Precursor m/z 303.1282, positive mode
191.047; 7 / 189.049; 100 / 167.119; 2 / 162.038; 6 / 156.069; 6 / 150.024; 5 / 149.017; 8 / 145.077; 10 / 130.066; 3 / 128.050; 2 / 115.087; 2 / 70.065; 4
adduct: [M+H]+
neutral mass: 302.1201
candidate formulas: C12H19FN4O2S (-1.2 ppm), C15H18N4OS (+2.6 ppm), C10H18F4N4S (+6.9 ppm), C12H24F2O2S2 (+7.8 ppm), C19H20ClF (-9.4 ppm); 40 CHNOPSFCl formulas within 10 ppm
formula: C15H18N4OS
groups: amide, tertiary amine, aniline nitrogen, benzene ring, pyrrolidine, thiazole
smiles: NC(=O)C1CCCN1Cc1csc(Nc2ccccc2)n1
instrument: Bruker timsTOF Pro 2
collision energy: 40 eV
ccs: 169.7
